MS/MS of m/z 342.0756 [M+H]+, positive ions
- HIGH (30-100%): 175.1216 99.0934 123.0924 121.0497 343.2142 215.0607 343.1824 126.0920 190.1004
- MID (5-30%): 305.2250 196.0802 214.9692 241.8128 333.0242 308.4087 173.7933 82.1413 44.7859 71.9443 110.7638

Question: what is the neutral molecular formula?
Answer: C13H15N3O6S
Question: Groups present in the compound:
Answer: carboxylic acid; sulfonamide; benzene ring; pyrimidine
Question: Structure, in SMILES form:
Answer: CC(CNS(=O)(=O)c1ccc2[nH]c(=O)[nH]c(=O)c2c1)CC(=O)O
Question: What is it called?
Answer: 4-(2,4-dioxo-1,2,3,4-tetrahydroquinazoline-6-sulfonamido)-3-methylbutanoic acid
Question: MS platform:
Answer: Bruker timsTOF Pro 2
Question: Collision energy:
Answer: stepped 20/40/60 eV
Question: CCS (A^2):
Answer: 184.0
